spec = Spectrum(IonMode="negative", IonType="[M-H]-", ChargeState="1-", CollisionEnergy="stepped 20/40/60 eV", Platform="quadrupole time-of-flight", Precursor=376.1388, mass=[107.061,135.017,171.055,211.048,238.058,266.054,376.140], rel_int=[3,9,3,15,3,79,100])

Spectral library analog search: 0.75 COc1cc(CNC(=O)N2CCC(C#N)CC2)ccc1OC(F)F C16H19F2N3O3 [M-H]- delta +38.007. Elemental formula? C18H18F3N5O. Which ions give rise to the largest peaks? 266.054 C12H7F3N3O-; 211.048 C10H6F3N2-; 135.017 C4H2F3N2-. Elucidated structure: C1CC(C#N)CCN1C(=O)NCc1ccc(-n2ccc(C(F)(F)F)n2)cc1. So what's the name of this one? 4-cyano-N-({4-[3-(trifluoromethyl)-1H-pyrazol-1-yl]phenyl}methyl)piperidine-1-carboxamide.
